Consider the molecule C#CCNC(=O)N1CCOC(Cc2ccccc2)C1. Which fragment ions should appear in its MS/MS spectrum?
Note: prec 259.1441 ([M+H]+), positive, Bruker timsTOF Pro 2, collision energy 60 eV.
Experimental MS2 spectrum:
Masse 117.0707 Int. 50 C9H9+; Masse 115.0550 Int. 275 C9H7+; Masse 91.0548 Int. 999 C7H7+; Masse 65.0390 Int. 58 C5H5+.
Collision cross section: 156.4
